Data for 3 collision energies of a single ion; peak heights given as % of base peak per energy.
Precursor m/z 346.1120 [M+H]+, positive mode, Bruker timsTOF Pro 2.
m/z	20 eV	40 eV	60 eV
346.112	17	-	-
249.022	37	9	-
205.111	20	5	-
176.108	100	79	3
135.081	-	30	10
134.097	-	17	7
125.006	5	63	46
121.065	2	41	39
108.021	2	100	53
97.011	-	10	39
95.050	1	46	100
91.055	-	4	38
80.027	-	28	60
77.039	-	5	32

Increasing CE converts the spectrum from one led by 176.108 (C11H14NO+) to one led by 95.050 (C6H7O+).
1. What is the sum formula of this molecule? C18H19NO4S
2. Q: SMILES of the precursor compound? O=C(NC12CCCC1C2)c1ccc(CS(=O)(=O)c2ccccc2)o1
